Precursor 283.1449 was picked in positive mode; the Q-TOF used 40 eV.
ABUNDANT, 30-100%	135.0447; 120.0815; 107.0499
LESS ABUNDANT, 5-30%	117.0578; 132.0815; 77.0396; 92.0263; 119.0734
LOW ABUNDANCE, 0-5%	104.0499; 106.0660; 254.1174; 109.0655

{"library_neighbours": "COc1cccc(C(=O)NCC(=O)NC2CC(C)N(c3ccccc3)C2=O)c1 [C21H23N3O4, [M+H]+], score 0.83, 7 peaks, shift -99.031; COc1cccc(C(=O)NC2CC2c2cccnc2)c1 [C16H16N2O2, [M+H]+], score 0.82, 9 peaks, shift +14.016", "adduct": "[M+H]+", "candidate_formulas": "C8H20FN6O2P (+2.4 ppm), C17H18N2O2 (+2.8 ppm), C12H19ClN6 (+5.9 ppm); 22 CHNOPSFCl formulas within 10 ppm", "formula": "C17H18N2O2", "precursor_ion": "C17H19N2O2+", "fragments": "135.0447 C8H7O2+; 120.0815 C8H10N+; 107.0499 C7H7O+", "diagnostic_ions": "135.0447 = methylenedioxybenzyl or methoxybenzoyl, 77.0396 = phenyl", "groups": "amide; methoxy; benzene ring; pyridine; pyrrolidine", "smiles": "COc1cccc(C(=O)N2CCC(c3ccncc3)C2)c1"}
